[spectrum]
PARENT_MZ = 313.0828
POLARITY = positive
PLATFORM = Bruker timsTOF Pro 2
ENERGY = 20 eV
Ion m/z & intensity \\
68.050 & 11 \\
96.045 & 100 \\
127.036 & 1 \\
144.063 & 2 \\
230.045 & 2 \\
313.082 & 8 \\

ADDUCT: [M+H]+
FORMULA: C14H14F2N2O2S
SMILES: Cc1nocc1CSCC(=O)NCc1cc(F)cc(F)c1
